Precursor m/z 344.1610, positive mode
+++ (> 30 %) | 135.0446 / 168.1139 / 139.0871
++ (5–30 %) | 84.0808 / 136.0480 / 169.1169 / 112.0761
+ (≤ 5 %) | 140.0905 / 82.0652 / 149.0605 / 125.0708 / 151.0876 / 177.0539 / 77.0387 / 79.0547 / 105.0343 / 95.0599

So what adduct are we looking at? [M+H]+
Molecular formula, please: C18H21N3O4
Which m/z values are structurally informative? 135.0446 = methylenedioxybenzyl or methoxybenzoyl; 84.0808 = tetrahydropyridinium (piperidine type)
Which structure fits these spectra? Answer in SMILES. Cc1noc(C2CCCN(C(=O)CCc3ccc4c(c3)OCO4)C2)n1
Instrument: Bruker timsTOF Pro 2
Energy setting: 40 eV
Collision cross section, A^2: 168.8
